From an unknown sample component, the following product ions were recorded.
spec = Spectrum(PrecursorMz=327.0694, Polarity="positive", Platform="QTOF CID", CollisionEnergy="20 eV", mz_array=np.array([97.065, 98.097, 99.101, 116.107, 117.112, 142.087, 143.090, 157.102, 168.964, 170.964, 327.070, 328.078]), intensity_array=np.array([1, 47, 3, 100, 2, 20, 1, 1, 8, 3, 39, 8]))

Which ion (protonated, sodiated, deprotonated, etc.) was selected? [M+H]+. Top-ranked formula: C14H19BrN2O2. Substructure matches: alcohol; urea; benzene ring; pyrrolidine; aryl bromide. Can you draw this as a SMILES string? CC(O)C1CCN(C(=O)NCc2ccc(Br)cc2)C1.
